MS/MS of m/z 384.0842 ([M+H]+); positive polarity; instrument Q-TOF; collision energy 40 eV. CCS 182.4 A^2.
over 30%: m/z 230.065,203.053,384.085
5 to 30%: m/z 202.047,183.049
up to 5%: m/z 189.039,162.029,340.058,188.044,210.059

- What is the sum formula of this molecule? C16H13ClF3N5O
- Assigned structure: C1COC(c2cccc(Cl)c2)CN1c1cc(C(F)(F)F)nc2ncnn12
